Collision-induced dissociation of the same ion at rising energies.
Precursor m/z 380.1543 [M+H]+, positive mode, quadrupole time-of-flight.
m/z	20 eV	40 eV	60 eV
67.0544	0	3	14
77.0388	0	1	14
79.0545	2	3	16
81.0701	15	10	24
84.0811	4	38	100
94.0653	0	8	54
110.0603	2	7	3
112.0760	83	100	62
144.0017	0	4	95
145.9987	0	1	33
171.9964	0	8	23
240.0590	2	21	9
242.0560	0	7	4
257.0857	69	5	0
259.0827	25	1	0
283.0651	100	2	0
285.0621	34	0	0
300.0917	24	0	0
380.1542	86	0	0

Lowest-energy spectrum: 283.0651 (C13H13ClFN2O2+) on top. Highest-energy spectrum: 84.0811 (C5H10N+) on top.
{"fragments": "300.0917 C13H16ClFN3O2+; 283.0651 C13H13ClFN2O2+; 257.0857 C12H15ClFN2O+; 240.0590 C12H12ClFNO+; 171.9964 C7H4ClFNO+; 144.0017 C6H4ClFN+; 112.0760 C6H10NO+; 94.0653 C6H8N+", "formula": "C19H23ClFN3O2", "smiles": "O=C(Nc1ccc(F)c(Cl)c1)C1CCN(C(=O)NC2CC3CC3C2)CC1"}
